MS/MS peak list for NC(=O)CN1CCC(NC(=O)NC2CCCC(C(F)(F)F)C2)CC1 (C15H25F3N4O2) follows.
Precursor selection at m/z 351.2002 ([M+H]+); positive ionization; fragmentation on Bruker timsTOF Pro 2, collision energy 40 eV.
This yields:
70.0663:4 [C4H8N+];84.0817:8 [C5H10N+];87.0564:11 [C3H7N2O+];96.0818:34 [C6H10N+];113.1079:5 [C6H13N2+];124.0765:3;131.0675:3 [C7H9F2+];139.0872:100;141.1031:31 [C7H13N2O+];158.1291:5 [C7H16N3O+];184.1090:37 [C8H14N3O2+];263.1368:2 [C12H18F3N2O+]
